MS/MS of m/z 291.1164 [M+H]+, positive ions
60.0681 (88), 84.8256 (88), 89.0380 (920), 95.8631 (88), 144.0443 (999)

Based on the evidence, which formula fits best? C15H18N2O2S
Elemental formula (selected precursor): C15H19N2O2S+
Assign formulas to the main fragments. 144.0443 C9H6NO+
Exam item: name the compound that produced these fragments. N-[(4-hydroxythian-4-yl)methyl]-1H-indole-2-carboxamide
Structure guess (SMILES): O=C(NCC1(O)CCSCC1)c1cc2ccccc2[nH]1
MS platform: Bruker timsTOF Pro 2
Which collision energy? 60 eV
Collision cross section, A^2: 167.4
